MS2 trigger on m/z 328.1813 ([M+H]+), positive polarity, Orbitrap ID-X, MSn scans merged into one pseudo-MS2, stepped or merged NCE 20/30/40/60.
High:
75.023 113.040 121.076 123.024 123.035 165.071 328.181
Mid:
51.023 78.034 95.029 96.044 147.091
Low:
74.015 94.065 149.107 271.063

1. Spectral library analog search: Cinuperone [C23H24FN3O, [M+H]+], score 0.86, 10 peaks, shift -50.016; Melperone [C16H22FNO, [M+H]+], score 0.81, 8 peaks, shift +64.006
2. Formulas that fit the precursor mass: C19H22FN3O (-2.0 ppm), C14H25N5O2S (+3.4 ppm), C21H26ClN (-4.1 ppm); 15 CHNOPSFCl formulas within 5 ppm
3. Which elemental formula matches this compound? C19H22FN3O
4. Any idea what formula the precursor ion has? C19H23FN3O+
5. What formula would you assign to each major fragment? 165.071 C10H10FO+, 147.091 C9H11N2+, 123.024 C7H4FO+, 121.076 C7H9N2+, 96.044 C5H6NO+, 78.034 C5H4N+, 75.023 C6H3+, 51.023 C4H3+
6. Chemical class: Carbonyl compounds
7. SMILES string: O=C(CCCN1CCN(c2ccccn2)CC1)c1ccc(F)cc1
8. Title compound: Azaperone
